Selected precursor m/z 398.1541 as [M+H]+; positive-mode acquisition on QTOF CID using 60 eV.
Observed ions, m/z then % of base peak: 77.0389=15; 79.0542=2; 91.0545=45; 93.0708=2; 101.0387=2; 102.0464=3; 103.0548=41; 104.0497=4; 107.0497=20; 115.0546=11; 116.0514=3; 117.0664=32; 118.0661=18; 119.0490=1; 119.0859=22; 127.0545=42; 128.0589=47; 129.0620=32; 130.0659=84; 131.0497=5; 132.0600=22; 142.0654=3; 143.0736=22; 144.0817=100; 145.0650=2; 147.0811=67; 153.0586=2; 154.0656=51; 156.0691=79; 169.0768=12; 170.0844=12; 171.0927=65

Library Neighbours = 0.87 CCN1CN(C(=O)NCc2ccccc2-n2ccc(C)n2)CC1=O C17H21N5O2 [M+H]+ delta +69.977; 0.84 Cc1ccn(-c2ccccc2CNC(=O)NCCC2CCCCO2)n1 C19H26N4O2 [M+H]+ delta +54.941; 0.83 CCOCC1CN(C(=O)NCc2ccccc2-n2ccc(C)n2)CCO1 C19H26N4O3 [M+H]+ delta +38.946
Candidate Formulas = C21H23N3O3S (+2.0 ppm), C12H24ClN7O6 (-2.1 ppm), C19H25F2N3S2 (+2.6 ppm), C16H30Cl2N3O2P (+3.9 ppm); 118 CHNOPSFCl formulas within 10 ppm
Formula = C21H23N3O3S
Rdbe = 12
Smiles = N(Cc1ccccc1-n1ccc(C)n1)S(=O)(=O)CCc1ccc2c(c1)CCO2
